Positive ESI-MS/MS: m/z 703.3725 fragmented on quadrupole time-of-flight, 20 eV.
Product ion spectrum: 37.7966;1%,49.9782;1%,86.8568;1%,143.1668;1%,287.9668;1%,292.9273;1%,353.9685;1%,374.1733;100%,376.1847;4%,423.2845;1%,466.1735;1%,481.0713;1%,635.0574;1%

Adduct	[2M+H]+
Formula	C22H25NO3
Name	3-(1,3-dioxaindan-4-yl)-1-[2-(2-phenylethyl)pyrrolidin-1-yl]propan-1-one
Smiles	O=C(CCc1cccc2c1OCO2)N1CCCC1CCc1ccccc1
